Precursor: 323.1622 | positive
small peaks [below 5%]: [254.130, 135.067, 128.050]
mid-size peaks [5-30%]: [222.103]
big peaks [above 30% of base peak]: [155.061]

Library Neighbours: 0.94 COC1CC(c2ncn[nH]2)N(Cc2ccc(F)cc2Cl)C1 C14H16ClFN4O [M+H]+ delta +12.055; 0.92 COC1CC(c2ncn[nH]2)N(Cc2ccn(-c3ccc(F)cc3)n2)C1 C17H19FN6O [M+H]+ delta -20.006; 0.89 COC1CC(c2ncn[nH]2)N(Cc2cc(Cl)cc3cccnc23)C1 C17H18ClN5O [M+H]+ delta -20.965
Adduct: [M+H]+
Formula: C17H18N6O
Rdbe: 12
Smiles: COC1CC(c2ncn[nH]2)N(Cc2cn3ccccc3c2C#N)C1
Instrument: Bruker timsTOF Pro 2
Collision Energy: 40 eV
Ccs: 173.6
